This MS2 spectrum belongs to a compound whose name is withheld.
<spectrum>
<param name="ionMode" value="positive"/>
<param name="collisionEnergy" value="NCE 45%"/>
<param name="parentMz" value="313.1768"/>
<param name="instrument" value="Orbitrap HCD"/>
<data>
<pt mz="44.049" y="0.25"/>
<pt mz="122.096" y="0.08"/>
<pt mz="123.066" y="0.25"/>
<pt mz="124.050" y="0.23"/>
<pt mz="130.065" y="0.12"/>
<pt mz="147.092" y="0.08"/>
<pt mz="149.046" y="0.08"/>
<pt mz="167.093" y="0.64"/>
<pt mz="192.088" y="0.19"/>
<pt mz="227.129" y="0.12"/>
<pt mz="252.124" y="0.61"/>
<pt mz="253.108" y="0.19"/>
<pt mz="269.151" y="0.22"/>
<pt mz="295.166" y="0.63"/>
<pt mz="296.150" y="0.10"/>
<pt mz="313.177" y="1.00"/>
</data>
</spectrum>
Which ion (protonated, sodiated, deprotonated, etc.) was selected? [M+H]+. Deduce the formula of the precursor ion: C16H21N6O+. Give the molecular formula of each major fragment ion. 295.166 C16H19N6+; 269.151 C14H17N6+; 252.124 C14H14N5+; 192.088 C8H10N5O+; 44.049 C2H6N+. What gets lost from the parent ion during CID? H2O (water) to 295.166. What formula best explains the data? C16H20N6O. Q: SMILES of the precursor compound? Cc1cc(C)cc(Nc2nc(NCCO)c3cnn(C)c3n2)c1.
